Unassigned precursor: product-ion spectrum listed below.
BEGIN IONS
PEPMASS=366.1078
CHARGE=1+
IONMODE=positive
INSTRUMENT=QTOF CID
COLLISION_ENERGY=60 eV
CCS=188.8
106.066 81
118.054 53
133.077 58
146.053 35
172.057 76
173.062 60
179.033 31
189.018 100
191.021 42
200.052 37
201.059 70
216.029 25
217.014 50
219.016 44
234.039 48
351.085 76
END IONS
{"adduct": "[M+H]+", "formula": "C20H16FN3OS", "smiles": "CCc1ccnc(-c2nc3sc(C)c(-c4ccc(F)cc4)c3c(=O)[nH]2)c1"}
